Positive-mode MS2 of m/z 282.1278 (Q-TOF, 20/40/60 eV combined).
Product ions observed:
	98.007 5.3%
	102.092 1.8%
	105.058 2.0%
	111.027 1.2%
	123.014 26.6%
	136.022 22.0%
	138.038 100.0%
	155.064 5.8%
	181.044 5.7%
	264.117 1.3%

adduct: [M+H]+
formula: C13H19N3O2S
smiles: C(NC(=O)NC(c1nccs1)C1CC1)C1(CO)CC1
